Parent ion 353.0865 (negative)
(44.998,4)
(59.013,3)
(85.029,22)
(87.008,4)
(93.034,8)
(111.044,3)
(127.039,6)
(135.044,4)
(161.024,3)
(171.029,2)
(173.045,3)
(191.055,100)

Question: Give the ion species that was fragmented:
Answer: [M-H]-
Question: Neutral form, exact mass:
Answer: 354.0951
Question: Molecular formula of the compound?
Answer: C16H18O9
Question: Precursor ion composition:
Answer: C16H17O9-
Question: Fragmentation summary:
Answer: 191.055 C7H11O6-, 135.044 C8H7O2-, 127.039 C6H7O3-, 93.034 C6H5O-, 87.008 C3H3O3-, 85.029 C4H5O2-, 59.013 C2H3O2-, 44.998 CHO2-
Question: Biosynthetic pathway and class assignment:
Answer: Shikimates and Phenylpropanoids / Phenylpropanoids (C6-C3)
Question: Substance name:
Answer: 1-Caffeoylquinic acid
Question: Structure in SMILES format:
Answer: O=C(C=Cc1ccc(O)c(O)c1)OC1(C(=O)O)CC(O)C(O)C(O)C1
Question: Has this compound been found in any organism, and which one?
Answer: Morus alba, Cynara cardunculus, Xanthium strumarium
Question: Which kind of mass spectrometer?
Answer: Orbitrap ID-X
Question: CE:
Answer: NCE 60%
